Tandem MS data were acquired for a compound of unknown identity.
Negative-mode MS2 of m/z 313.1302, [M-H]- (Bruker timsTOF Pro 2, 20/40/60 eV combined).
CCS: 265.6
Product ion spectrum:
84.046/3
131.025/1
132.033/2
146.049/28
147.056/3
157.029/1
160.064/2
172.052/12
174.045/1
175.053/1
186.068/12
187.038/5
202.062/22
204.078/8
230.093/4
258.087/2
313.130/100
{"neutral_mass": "314.1379", "precursor_ion": "C16H17N4O3-", "fragments": "202.062 C10H8N3O2-, 186.068 C10H8N3O-, 146.049 C8H6N2O-", "formula": "C16H18N4O3", "rdbe": "10", "groups": "amide; benzene ring; imidazole", "name": "N-[(3-ethyl-1,2-oxazol-4-yl)methyl]-N,3-dimethyl-2-oxo-2,3-dihydro-1H-1,3-benzodiazole-5-carboxamide", "smiles": "CCc1nocc1CN(C)C(=O)c1ccc2[nH]c(=O)n(C)c2c1"}
